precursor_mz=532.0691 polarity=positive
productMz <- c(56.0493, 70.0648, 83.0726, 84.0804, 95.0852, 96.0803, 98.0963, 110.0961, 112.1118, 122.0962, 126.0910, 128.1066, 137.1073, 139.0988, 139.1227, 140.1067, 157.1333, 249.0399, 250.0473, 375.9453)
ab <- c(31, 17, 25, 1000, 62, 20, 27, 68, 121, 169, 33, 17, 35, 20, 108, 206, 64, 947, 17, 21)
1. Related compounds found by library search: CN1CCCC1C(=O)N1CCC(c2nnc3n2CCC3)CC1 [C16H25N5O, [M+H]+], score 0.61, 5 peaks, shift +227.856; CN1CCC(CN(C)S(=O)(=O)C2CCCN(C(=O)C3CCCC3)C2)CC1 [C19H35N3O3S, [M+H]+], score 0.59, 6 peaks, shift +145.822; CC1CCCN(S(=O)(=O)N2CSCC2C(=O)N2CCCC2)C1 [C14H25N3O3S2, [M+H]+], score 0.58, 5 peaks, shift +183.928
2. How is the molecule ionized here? [M+H]+
3. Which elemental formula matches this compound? C21H21F3IN3O2
4. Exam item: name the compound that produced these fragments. Cobimetinib
5. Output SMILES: O=C(c1ccc(F)c(F)c1Nc1ccc(I)cc1F)N1CC(O)(C2CCCCN2)C1
6. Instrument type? Orbitrap ID-X
7. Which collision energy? NCE 30
